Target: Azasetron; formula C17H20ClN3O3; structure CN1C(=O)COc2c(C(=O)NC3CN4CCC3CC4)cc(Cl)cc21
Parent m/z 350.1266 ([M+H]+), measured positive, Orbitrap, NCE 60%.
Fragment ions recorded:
large (above 30% of base peak): 81.0695 82.0648 110.0961 224.0109
medium (5-30%): 42.0337 55.0540 56.0492 68.0491 79.0539 91.0539 93.0695 95.0726 108.0804 138.9943 154.0051 172.0159
